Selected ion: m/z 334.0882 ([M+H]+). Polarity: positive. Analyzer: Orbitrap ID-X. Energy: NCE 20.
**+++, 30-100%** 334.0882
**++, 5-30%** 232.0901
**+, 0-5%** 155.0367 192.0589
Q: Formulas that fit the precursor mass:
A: C11H15N3O9 (+0.3 ppm), C9H17F2N3O6S (+0.9 ppm), C15H16ClN5S (-1.7 ppm), C13H20NO5PS (+2.8 ppm), C9H21Cl2N5O2S (+4.9 ppm); 39 CHNOPSFCl formulas within 5 ppm
Q: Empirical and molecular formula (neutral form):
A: C15H16ClN5S
Q: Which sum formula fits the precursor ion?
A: C15H17ClN5S+
Q: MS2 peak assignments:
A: 232.0901 C12H14N3S+
Q: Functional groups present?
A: thiophene, pyrazole, pyrimidine, aryl chloride
Q: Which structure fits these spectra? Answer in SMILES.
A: Cc1sc2ncnc(N3CC(Cn4cc(Cl)cn4)C3)c2c1C
